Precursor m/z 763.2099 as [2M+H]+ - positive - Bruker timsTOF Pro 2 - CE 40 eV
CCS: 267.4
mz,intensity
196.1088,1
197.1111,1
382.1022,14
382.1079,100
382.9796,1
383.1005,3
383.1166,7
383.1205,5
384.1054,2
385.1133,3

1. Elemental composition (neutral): C16H19N3O6S
2. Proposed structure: CC(C)c1nnc(C2CN(S(=O)(=O)c3ccc4c(c3)OCO4)CCO2)o1
